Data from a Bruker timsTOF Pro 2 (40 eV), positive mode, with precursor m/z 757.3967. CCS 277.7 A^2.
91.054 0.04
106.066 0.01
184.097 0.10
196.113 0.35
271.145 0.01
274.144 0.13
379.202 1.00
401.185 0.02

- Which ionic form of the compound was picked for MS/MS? [2M+H]+
- Which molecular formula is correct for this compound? C23H26N2O3
- Which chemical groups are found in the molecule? amide; lactam; benzene ring; piperidine
- What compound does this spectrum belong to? 4-[4-(benzyloxy)piperidine-1-carbonyl]-1-phenylpyrrolidin-2-one
- Tentative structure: C1C(=O)N(c2ccccc2)CC1C(=O)N1CCC(OCc2ccccc2)CC1
